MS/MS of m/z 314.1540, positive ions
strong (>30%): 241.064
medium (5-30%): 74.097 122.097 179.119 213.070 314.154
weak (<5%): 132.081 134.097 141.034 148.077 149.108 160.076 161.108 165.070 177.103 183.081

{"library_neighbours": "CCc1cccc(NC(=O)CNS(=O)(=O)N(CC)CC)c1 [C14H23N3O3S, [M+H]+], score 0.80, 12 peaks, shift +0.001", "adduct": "[M+H]+", "neutral_mass": "313.1460", "formula": "C14H23N3O3S", "precursor_ion": "C14H24N3O3S+", "rdbe": "5", "smiles": "CCc1cccc(NC(=O)CNS(=O)(=O)N(C)C(C)C)c1", "instrument": "Bruker timsTOF Pro 2", "collision_energy": "20 eV", "ccs": "175.5"}
